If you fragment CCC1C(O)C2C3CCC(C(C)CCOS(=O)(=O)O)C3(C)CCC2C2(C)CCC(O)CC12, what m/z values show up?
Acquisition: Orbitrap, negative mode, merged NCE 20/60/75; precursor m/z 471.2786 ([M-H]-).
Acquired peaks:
79.957	5	O3S-
96.960	100	HO4S-
471.277	89	C25H43O6S-
